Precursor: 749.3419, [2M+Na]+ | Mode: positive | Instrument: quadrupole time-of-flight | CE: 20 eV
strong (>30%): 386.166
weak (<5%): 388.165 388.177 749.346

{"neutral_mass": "363.1758", "formula": "C19H23F2N3O2", "rdbe": "9"}
